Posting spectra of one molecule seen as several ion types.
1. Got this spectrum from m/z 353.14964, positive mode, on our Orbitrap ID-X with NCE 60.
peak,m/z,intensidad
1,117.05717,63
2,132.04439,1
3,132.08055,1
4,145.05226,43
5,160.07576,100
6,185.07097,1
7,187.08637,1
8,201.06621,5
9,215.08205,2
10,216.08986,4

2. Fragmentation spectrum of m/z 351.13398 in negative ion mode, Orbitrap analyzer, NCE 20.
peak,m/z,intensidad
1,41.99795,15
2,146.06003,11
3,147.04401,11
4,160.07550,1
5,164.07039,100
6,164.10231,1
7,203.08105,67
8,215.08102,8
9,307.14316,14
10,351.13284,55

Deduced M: 352.1424 from 353.14964 as [M+H]+, 352.1413 from 351.13398 as [M-H]-.
What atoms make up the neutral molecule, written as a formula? C20H20N2O4
Fragment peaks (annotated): from the [M-H]- precursor, 307.14316 C19H19N2O2-, 203.08105 C11H11N2O2-, 164.07039 C9H10NO2-, 147.04401 C9H7O2-, 41.99795 CNO-
Elucidated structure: C(=O)(O)C(Cc1ccccc1)NC(=O)Cn1ccc2cc(OC)ccc21
